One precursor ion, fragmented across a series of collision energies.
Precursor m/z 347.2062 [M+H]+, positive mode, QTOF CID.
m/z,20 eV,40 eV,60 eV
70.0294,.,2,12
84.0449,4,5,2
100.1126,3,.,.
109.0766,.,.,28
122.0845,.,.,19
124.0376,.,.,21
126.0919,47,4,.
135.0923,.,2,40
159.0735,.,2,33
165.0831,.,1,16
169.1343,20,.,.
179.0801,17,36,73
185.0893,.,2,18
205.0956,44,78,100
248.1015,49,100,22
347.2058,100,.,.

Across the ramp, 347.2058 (C16H26F3N4O+) is the base peak at the low end and 205.0956 (C9H12F3N2+) at the high end.
Molecular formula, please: C16H25F3N4O. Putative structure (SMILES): Cc1nn(CC(F)(F)F)c(C)c1C(C)NC(=O)N(C(C)C)C1CC1.
